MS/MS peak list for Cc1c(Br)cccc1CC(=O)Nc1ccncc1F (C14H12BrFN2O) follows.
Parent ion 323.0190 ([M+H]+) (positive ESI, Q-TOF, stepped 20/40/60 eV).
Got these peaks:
96.025 : 3, 104.063 : 3, 113.052 : 100, 182.981 : 10, 323.019 : 27
